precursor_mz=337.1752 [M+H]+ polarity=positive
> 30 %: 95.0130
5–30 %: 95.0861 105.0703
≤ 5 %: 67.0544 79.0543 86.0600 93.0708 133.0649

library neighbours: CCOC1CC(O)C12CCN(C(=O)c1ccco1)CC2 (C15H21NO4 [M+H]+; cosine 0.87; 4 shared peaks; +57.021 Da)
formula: C17H24N2O5
precursor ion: C17H25N2O5+
fragments: 105.0703 C8H9+; 95.0861 C7H11+; 95.0130 C5H3O2+; 86.0600 C4H8NO+; 67.0544 C5H7+
smiles: O=C(CCCNC(=O)c1ccco1)NC1CCCCCC1C(=O)O
name: 2-{4-[(furan-2-yl)formamido]butanamido}cycloheptane-1-carboxylic acid
instrument: Bruker timsTOF Pro 2
collision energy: 60 eV
ccs: 182.6
